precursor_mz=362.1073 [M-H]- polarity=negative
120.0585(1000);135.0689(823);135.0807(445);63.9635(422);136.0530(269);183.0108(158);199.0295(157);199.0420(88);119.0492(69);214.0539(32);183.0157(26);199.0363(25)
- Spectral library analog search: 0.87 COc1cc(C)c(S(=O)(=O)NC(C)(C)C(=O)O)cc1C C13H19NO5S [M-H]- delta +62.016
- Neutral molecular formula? C18H21NO5S
- In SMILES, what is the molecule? COc1ccc(S(=O)(=O)NC(Cc2ccccc2)C(=O)O)c(C)c1C
- Instrument: Bruker timsTOF Pro 2
- CE: 60 eV
- CCS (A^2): 186.2
